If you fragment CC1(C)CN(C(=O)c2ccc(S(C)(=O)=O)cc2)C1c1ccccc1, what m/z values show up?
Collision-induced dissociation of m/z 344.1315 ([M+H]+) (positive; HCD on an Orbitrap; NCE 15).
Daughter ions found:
- (212.0377,100) "C9H10NO3S+"
- (183.0111,72) "C8H7O3S+"
- (105.0698,32)
- (145.1012,27) "C11H13+"
- (344.1315,14) "C19H22NO3S+"
- (240.0691,11) "C11H14NO3S+"
- (134.0600,10) "C8H8NO+"
- (133.1012,8) "C10H13+"
